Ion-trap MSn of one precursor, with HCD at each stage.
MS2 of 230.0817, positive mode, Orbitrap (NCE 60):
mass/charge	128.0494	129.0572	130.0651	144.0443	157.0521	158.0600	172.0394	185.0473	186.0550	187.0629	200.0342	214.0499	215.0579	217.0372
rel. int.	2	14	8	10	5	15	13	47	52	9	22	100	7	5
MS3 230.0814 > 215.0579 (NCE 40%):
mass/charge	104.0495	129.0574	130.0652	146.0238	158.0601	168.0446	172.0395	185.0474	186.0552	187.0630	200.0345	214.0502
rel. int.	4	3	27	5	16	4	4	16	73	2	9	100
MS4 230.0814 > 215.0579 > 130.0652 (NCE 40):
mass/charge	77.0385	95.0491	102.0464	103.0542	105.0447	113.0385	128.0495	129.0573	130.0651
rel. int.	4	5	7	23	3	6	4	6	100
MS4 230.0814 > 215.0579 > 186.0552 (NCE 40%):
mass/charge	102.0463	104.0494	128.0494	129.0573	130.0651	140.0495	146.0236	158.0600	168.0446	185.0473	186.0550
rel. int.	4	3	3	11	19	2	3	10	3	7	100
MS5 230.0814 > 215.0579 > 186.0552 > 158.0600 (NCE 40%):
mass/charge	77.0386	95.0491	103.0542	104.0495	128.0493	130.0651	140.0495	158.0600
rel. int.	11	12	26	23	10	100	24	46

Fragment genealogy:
C13H12NO3+ -(CH3)-> C12H9NO3+ -(CHO)-> C11H8NO2+ -(CO)-> C10H8NO+
Adduct	[M+H]+
Formula	C13H11NO3
Name	Pteleine
Smiles	n1c2ccc(OC)cc2c(OC)c2ccoc12
